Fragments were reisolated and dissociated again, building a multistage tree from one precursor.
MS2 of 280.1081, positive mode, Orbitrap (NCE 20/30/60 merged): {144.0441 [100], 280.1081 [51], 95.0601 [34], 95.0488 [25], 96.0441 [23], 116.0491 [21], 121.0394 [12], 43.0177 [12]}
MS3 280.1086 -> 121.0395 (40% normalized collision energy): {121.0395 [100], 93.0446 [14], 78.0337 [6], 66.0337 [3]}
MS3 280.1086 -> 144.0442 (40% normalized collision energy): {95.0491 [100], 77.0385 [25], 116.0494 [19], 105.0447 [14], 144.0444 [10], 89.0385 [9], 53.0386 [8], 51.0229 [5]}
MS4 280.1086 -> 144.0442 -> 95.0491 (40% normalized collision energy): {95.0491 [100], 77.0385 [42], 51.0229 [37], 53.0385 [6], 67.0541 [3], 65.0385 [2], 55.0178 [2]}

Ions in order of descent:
C16H14N3O2+ -(C10H9NO)-> C6H5N2O+
C16H14N3O2+ -(C7H8N2O)-> C9H6NO+
Adduct: [M+H]+
Formula: C16H13N3O2
Smiles: Cc1onc(-c2ccccc2)c1C(=O)Nc1ccncc1
